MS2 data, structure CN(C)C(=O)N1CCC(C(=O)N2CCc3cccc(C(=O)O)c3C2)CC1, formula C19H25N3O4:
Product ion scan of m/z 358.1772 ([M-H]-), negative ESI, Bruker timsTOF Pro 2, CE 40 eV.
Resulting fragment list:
LARGE (above 30% of base peak): 103.0555 [C8H7-],110.0614 [C6H8NO-],113.0715 [C5H9N2O-],130.0662 [C9H8N-],147.0448 [C9H7O2-],181.0980 [C9H13N2O2-],198.0923 [C13H12NO-],269.1299 [C16H17N2O2-].
Collision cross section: 192.2
